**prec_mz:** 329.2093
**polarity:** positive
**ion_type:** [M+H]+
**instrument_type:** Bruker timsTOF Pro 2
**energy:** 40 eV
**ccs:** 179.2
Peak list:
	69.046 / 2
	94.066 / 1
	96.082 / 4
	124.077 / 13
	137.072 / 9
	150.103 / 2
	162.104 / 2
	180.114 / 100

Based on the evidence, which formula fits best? C17H24N6O. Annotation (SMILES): Cc1noc(C2CCCN(Cc3nnc(C4CC4)n3C3CC3)C2)n1.
